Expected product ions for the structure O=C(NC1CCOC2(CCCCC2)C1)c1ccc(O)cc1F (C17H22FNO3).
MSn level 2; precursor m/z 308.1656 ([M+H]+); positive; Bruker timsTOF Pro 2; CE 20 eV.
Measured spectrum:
74.061 (4), 93.071 (3), 107.086 (4), 135.118 (31), 139.020 (26), 153.128 (57), 156.046 (87), 212.073 (100), 290.156 (4), 308.166 (93)
Ion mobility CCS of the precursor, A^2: 171.5
